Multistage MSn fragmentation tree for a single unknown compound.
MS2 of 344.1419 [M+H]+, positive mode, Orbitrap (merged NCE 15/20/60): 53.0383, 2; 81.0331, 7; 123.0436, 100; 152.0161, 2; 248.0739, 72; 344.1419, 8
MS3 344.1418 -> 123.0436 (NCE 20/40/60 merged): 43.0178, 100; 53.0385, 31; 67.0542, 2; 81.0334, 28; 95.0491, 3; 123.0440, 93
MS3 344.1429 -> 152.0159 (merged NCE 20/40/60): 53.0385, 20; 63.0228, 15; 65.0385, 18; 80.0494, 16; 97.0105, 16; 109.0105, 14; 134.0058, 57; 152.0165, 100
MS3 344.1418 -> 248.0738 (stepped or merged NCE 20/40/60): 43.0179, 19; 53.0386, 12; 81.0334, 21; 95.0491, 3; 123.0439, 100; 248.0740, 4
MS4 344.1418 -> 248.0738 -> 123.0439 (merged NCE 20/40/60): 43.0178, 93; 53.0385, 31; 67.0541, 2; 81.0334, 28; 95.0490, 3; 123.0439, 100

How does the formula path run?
C18H22N3O2S+ -(C11H15N3S)-> C7H7O2+
C18H22N3O2S+ -(C11H16N2O)-> C7H6NOS+
C18H22N3O2S+ -(C5H8N2)-> C13H14NO2S+ -(C6H7NS)-> C7H7O2+
{"formula": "C18H21N3O2S", "smiles": "Cc1cc(C)n(C(CNC(=O)c2cc(C)oc2C)c2cccs2)n1"}
